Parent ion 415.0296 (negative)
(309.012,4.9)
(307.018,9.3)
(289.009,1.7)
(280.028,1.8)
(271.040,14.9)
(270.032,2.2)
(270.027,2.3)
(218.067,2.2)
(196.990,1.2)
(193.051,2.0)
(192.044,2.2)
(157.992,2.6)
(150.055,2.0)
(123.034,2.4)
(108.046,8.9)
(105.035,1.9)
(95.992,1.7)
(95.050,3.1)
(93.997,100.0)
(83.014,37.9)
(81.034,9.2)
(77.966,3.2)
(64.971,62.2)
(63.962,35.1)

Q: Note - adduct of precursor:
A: [M-H]-
Q: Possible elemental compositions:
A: C17H18Cl2N2O4S (+1.1 ppm), C16H12F3N2O6P (-3.9 ppm), C11H23Cl2FN2O5S2 (-9.8 ppm); 313 CHNOPSFCl formulas within 10 ppm
Q: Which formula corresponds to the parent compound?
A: C17H18Cl2N2O4S
Q: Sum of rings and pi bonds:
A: 9
Q: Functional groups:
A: amide; sulfonamide; benzene ring; furan; aryl chloride
Q: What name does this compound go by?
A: 4-(5,7-dichloro-1-methyl-1,2,3,4-tetrahydroisoquinoline-2-carbonyl)-N,5-dimethylfuran-2-sulfonamide
Q: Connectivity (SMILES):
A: CNS(=O)(=O)c1cc(C(=O)N2CCc3c(Cl)cc(Cl)cc3C2C)c(C)o1
Q: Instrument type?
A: Bruker timsTOF Pro 2
Q: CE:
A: 60 eV
Q: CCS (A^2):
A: 202.8
